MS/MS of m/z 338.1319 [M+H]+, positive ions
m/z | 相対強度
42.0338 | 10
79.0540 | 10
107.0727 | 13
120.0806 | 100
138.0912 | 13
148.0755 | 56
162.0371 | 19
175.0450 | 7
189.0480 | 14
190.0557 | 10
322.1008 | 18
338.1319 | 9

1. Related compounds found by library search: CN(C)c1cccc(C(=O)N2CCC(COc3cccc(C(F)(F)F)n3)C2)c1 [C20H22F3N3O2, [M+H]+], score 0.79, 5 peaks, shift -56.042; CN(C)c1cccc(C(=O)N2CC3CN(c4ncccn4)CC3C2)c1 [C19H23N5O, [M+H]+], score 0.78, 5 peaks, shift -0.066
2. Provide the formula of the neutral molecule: C19H19N3OS
3. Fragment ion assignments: 162.0371 C9H8NS+; 148.0755 C9H10NO+; 120.0806 C8H10N+
4. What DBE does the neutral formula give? 12
5. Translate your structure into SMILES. c1(-c2ccsc2)cc(CNC(=O)c2cccc(N(C)C)c2)ccn1
6. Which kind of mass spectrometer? Orbitrap ID-X
7. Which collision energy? NCE 60%
